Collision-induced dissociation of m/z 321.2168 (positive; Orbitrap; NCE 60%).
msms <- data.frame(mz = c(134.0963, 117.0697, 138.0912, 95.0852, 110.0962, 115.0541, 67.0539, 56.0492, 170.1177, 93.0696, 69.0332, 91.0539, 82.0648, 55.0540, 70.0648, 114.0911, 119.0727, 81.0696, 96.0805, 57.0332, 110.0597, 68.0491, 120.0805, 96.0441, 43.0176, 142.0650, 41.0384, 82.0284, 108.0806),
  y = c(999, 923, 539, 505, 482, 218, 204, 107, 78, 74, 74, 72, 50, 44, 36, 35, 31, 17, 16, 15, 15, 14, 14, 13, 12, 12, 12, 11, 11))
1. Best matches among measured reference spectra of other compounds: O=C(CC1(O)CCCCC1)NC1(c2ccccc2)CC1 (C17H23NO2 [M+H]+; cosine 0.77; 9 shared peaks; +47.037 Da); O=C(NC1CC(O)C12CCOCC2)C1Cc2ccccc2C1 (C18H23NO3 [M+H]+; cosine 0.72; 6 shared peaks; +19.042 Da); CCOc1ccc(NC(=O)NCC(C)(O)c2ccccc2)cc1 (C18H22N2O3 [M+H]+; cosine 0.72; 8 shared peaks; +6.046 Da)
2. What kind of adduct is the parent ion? [M+H]+
3. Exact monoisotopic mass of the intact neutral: 320.2100
4. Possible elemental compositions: C18H28N2O3 (-1.5 ppm), C12H29N6O2P (+1.8 ppm), C18H31ClF2 (+4.0 ppm); 7 CHNOPSFCl formulas within 5 ppm
5. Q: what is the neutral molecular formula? C18H28N2O3
6. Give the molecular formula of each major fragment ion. 138.0912 C8H12NO+, 134.0963 C9H12N+, 117.0697 C9H9+, 115.0541 C9H7+, 110.0962 C7H12N+, 95.0852 C7H11+, 67.0539 C5H7+, 56.0492 C3H6N+
7. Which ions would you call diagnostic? 91.0539 = benzyl/tropylium
8. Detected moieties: amide; alcohol; methoxy; secondary amine; benzene ring; pyrrolidine
9. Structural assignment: CC(C(=O)NC(C)C(O)c1ccccc1)C(OC)C1CCCN1
10. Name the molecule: Dap-NE
